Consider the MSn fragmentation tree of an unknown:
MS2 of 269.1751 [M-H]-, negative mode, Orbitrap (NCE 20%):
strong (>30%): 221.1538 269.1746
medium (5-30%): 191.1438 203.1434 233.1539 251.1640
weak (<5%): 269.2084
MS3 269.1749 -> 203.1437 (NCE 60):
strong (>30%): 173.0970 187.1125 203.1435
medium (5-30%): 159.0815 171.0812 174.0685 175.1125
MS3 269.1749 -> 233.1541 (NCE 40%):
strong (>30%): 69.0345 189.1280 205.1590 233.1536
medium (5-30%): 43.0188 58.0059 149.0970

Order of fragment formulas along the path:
C15H25O4- -(CH6O3)-> C14H19O-
C15H25O4- -(H4O2)-> C15H21O2-
Question: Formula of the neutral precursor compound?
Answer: C15H26O4
Question: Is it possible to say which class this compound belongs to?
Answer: Organooxygen compounds / Alcohols and polyols
Question: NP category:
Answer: Terpenoids; Sesquiterpenoids; Drimane sesquiterpenoids
Question: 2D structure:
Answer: CC1(C)CCCC2(C)C1C(O)C=C(CO)C2(O)CO
Question: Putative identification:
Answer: 12-Hydroxy-6-epi-albrassitriol
Question: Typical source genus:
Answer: Aspergillus
